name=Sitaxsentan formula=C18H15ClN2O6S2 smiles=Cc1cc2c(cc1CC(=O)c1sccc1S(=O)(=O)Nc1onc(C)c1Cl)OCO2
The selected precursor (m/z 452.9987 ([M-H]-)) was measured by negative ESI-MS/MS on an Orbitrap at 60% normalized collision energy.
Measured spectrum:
41.9981	999
52.0188	424
187.9480	178
